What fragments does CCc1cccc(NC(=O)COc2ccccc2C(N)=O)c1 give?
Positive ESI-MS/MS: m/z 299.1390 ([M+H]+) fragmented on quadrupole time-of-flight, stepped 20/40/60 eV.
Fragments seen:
#peak_mz;Intensity
79.055;120
106.065;267
119.073;131
121.029;386
134.060;127
134.097;1000
254.119;681
282.113;492
CCS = 171.4
